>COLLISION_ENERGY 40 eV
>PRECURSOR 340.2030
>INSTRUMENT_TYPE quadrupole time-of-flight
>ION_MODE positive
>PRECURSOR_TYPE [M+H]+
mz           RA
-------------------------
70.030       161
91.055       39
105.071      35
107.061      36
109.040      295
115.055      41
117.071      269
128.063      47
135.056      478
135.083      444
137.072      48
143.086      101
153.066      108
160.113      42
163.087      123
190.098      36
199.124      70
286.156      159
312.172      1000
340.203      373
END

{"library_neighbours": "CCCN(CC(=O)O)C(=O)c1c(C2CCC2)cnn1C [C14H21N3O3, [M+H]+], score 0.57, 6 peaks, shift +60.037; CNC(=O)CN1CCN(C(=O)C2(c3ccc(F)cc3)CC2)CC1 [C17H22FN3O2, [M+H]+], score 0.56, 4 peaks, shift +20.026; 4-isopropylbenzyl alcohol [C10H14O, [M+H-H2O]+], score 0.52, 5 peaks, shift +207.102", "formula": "C20H25N3O2", "precursor_ion": "C20H26N3O2+", "fragments": "312.172 C18H22N3O2+; 286.156 C16H20N3O2+; 163.087 C9H11N2O+; 135.083 C9H11O+; 135.056 C7H7N2O+; 117.071 C9H9+; 109.040 C5H5N2O+; 70.030 C3H4NO+", "groups": "amide; benzene ring; morpholine; pyrazole", "name": "4-(4-cyclobutyl-1-methyl-1H-pyrazole-5-carbonyl)-2-methyl-2-phenylmorpholine", "smiles": "Cn1ncc(C2CCC2)c1C(=O)N1CCOC(C)(c2ccccc2)C1"}
